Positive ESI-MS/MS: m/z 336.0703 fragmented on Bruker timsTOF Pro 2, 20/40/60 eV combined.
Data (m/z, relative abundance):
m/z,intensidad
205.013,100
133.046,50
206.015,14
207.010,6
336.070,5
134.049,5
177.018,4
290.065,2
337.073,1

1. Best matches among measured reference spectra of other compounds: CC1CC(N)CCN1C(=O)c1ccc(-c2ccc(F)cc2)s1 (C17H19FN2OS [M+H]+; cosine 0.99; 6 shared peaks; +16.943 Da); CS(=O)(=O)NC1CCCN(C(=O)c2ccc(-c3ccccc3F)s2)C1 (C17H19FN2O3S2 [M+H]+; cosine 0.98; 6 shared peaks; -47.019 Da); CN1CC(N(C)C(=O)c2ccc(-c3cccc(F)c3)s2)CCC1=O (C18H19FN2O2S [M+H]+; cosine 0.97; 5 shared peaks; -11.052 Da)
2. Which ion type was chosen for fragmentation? [M+H]+
3. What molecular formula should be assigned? C16H14FNO4S
4. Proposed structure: O=C(O)C1CN(C(=O)c2ccc(-c3ccc(F)cc3)s2)CCO1
